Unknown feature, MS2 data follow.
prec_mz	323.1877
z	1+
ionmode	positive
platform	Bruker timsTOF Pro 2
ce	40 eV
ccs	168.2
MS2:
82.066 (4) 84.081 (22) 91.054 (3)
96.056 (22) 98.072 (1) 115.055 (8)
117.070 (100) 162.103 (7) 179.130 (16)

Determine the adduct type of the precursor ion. [M+H]+
Monoisotopic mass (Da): 322.1794
Assigned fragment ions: 179.130 C9H15N4+, 117.070 C9H9+, 115.055 C9H7+, 96.056 C4H6N3+, 84.081 C5H10N+
Any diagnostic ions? 91.054 = benzyl/tropylium; 84.081 = tetrahydropyridinium (piperidine type)
Composition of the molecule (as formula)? C19H22N4O
Structure, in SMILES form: n1cccc(NC2CCN(C(=O)C3CCc4ccccc43)CC2)n1
Compound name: N-[1-(2,3-dihydro-1H-indene-1-carbonyl)piperidin-4-yl]pyridazin-3-amine
